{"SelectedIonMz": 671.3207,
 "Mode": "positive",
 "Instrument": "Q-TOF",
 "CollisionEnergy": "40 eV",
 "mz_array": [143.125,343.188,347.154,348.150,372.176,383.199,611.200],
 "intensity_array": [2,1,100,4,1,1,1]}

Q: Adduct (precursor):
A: [2M+Na]+
Q: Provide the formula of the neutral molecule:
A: C17H22F2N2O2
Q: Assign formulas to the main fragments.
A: 347.154 C17H22F2N2NaO2+
Q: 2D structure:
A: CC(NC(=O)NC1C2CCOC2C1(C)C)c1ccc(F)c(F)c1
